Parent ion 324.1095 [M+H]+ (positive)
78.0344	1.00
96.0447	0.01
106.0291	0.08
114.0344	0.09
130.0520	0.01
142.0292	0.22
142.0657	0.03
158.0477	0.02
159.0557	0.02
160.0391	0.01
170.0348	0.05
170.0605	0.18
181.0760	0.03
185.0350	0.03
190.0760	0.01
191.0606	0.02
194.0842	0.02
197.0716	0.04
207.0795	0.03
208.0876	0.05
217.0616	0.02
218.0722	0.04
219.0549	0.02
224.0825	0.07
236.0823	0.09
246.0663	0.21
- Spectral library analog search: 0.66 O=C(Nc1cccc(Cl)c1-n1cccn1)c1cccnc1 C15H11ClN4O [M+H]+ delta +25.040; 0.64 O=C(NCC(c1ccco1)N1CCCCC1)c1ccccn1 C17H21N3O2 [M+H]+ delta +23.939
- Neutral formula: C16H13N5O3
- Interpreted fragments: 197.0716 C12H9N2O+, 170.0348 C9H4N3O+, 106.0291 C6H4NO+, 78.0344 C5H4N+
- What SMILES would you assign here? n1(-c2cccc(NC(=O)c3ccccn3)c2)cc(C(=O)OC)nn1
- Which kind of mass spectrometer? Bruker timsTOF Pro 2
- Energy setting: 40 eV
- Collision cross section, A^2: 180.7
